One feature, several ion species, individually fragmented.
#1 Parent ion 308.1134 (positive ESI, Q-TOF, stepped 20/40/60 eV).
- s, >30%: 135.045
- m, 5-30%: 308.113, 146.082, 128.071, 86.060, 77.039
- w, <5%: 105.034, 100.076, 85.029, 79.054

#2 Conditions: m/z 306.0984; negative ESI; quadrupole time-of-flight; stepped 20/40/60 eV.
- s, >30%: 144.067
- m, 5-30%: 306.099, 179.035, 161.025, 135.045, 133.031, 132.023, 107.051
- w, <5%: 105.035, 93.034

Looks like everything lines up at 307.1061 from 308.1134 as [M+H]+; 307.1057 from 306.0984 as [M-H]- neutral.
1. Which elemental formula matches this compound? C15H17NO6
2. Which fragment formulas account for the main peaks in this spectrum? from the [M+H]+ precursor, 146.082 C6H12NO3+, 135.045 C8H7O2+, 128.071 C6H10NO2+, 86.060 C4H8NO+, 77.039 C6H5+
3. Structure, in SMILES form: O=C(O)CC1CN(C(=O)Cc2ccc3c(c2)OCO3)CCO1
